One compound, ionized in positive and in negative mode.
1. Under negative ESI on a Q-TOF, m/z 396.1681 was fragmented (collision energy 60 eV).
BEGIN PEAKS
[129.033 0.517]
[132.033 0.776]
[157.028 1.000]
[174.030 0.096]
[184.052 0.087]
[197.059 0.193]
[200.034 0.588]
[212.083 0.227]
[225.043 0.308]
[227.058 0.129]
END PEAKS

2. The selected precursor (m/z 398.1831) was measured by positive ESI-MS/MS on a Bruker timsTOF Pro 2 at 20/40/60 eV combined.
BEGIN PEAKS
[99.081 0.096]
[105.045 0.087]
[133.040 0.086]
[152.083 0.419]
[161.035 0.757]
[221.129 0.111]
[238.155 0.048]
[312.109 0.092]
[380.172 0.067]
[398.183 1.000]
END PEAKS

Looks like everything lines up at 397.1754 from 396.1681 as [M-H]-; 397.1758 from 398.1831 as [M+H]+ neutral.
- Neutral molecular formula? C20H23N5O4
- Which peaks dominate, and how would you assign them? from the [M-H]- precursor, 227.058 C11H7N4O2-; 225.043 C11H5N4O2-; 212.083 C12H10N3O-
- Elucidated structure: O=C1CCC(c2noc(-c3cccc4[nH]c(=O)[nH]c34)n2)CN1CC1CCOCC1
- Which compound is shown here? 4-(3-{1-[(oxan-4-yl)methyl]-6-oxopiperidin-3-yl}-1,2,4-oxadiazol-5-yl)-2,3-dihydro-1H-1,3-benzodiazol-2-one
